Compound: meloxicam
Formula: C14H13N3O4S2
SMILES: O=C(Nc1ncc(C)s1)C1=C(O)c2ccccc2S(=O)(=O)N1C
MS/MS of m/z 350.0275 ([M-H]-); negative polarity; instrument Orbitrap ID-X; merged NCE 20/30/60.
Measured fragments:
major: [286.065 146.061]
moderate: [350.026 252.077 210.022 192.012 144.045 131.037 119.050 113.017 41.014]
minor: [164.017 148.993]
